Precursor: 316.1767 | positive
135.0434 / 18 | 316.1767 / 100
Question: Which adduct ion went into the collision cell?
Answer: [M+H]+
Question: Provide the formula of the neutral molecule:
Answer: C16H21N5O2
Question: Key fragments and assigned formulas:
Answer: 135.0434 C8H7O2+
Question: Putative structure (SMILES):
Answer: COc1ccc(C(=O)Nc2cnc(N(C)C)nc2N(C)C)cc1
Question: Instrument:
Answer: Orbitrap ID-X
Question: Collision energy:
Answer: NCE 20
